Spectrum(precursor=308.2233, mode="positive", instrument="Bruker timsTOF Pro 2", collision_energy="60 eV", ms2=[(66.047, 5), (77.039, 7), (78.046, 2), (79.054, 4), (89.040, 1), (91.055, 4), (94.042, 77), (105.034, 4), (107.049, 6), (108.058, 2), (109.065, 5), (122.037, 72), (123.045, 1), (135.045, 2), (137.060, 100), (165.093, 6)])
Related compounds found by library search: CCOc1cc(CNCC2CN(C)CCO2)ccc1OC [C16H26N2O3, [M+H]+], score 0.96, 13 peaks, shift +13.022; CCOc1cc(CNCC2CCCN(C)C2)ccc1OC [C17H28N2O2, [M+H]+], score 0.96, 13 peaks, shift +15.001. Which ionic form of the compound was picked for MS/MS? [M+H]+. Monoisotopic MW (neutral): 307.2147. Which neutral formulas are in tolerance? C16H26FN5 (-3.9 ppm), C18H29NO3 (+4.2 ppm), C11H26FN7O2 (+9.2 ppm); 11 CHNOPSFCl formulas within 10 ppm. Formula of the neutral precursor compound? C18H29NO3. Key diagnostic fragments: 107.049 = hydroxybenzyl; 91.055 = benzyl/tropylium; 77.039 = phenyl. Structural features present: methoxy, secondary amine, benzene ring. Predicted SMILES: CCOc1cc(CNCC2CCOC2C(C)C)ccc1OC.
